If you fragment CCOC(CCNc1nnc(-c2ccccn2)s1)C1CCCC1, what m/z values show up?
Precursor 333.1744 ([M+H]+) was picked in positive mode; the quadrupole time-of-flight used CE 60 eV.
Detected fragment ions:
> 30 %: [78.034 [C5H4N+] 104.037 105.045 162.013 [C7H4N3S+] 191.039 [C8H7N4S+]]
5–30 %: [79.054 [C6H7+] 81.070 [C6H9+] 179.040 [C7H7N4S+]]
